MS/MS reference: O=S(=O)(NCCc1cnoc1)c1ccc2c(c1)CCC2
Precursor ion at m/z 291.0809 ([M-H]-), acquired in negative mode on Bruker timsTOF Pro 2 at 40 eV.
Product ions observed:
- 30-100%: 196.0439
- 5-30%: 130.0663 / 132.0822
- 0-5%: 79.9811
Collision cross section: 164.1
